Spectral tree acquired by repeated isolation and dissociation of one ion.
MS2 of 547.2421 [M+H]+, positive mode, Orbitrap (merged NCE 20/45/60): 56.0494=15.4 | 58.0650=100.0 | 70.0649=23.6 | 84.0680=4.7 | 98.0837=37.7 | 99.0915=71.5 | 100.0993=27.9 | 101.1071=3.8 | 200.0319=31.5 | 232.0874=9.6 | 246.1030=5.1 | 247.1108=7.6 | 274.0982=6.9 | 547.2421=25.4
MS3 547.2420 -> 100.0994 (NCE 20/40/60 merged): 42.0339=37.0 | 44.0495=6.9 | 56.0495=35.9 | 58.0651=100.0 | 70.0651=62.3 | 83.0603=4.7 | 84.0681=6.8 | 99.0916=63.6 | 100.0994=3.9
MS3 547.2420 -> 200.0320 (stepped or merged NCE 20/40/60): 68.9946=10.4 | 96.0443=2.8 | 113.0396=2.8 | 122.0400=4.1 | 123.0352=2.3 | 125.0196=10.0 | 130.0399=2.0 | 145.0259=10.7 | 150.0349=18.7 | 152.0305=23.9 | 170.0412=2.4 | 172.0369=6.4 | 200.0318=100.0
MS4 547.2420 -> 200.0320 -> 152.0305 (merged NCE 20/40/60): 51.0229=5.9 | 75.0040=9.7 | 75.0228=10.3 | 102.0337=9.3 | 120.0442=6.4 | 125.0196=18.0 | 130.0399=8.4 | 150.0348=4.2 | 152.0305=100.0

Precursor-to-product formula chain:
C30H30F3N6O+ -(C25H18F3N4O)-> C5H12N2+
C30H30F3N6O+ -(C21H25N5)-> C9H5F3NO+ -(CHFO)-> C8H4F2N+
{"formula": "C30H29F3N6O", "smiles": "CCc1ccc(C(=O)Nc2cc(CN3CCN(C)CC3)cc(C(F)(F)F)c2)cc1C#Cc1cnc2ccnn2c1"}
